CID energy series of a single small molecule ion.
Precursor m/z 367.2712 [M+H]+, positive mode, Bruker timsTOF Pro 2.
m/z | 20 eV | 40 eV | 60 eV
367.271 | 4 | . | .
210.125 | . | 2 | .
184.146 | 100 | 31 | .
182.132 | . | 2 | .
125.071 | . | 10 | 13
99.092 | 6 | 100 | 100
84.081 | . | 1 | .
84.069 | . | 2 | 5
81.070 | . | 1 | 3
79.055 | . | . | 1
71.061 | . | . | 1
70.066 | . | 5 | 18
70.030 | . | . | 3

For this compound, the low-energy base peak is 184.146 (C9H18N3O+) and the high-energy base peak is 99.092 (C5H11N2+).
Top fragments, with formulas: 184.146 C9H18N3O+; 125.071 C6H9N2O+; 99.092 C5H11N2+; 70.066 C4H8N+. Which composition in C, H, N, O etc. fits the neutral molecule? C19H34N4O3. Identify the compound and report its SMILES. CC(C)CC1OCCCC1NC(=O)N1CCN(CC(=O)NC2CC2)CC1.
